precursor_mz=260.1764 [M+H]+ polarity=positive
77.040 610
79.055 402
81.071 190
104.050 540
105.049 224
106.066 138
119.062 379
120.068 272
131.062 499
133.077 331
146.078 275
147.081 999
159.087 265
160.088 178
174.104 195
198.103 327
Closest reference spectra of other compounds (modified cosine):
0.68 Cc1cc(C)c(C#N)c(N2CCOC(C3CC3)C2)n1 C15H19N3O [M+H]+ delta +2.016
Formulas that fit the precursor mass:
C15H21N3O (+2.6 ppm), C13H26NO2P (-3.8 ppm), C14H26ClNO (-4.5 ppm), C10H21F4N3 (+7.6 ppm), C8H18FN9 (+8.5 ppm); 6 CHNOPSFCl formulas within 10 ppm
Suggest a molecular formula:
C15H21N3O
What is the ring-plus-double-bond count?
7
What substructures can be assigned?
alcohol; nitrile; pyridine
Structure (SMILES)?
Cc1cc(C)c(C#N)c(N(C)CC2(O)CCCC2)n1
Instrument:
Bruker timsTOF Pro 2
Which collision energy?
60 eV
CCS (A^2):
161.5
